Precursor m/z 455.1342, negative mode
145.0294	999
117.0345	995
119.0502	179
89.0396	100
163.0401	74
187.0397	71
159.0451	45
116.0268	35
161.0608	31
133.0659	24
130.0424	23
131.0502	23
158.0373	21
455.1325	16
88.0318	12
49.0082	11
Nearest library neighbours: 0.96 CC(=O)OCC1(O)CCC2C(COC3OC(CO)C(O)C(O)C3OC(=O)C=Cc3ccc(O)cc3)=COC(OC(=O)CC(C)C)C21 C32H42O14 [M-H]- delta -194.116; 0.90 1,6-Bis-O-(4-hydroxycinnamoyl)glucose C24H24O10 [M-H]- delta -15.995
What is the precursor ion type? [M-H]-
If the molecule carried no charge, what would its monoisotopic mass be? 456.1420
Molecular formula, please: C24H24O9
What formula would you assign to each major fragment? 187.0397 C11H7O3-; 163.0401 C9H7O3-; 159.0451 C10H7O2-; 145.0294 C9H5O2-; 119.0502 C8H7O-; 117.0345 C8H5O-; 116.0268 C8H4O-; 89.0396 C7H5-
Which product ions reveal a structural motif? 163.0401 = coumarate
Compound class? Cinnamic acids and derivatives / Cinnamic acid esters
What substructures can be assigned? ester; phenol; alcohol; glycoside; benzene ring
Compound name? 1-O-Cinnamoyl-6-O-p-coumaroyl-b-D-glucopyranose
Give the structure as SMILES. c1ccc(C=CC(=O)OC2OC(COC(=O)C=Cc3ccc(O)cc3)C(O)C(O)C2O)cc1
Instrument: Orbitrap ID-X, MSn scans merged into one pseudo-MS2
Energy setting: NCE 20/30/40/60 merged
